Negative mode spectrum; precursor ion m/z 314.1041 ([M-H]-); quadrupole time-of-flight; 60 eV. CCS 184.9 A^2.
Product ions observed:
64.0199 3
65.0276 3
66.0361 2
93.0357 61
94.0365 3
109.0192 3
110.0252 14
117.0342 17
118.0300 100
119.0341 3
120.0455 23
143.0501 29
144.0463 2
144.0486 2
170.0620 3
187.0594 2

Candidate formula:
C17H17NO5
Top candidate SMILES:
CC1(C)CC(NC(=O)c2ccc(C(=O)O)o2)c2ccccc2O1
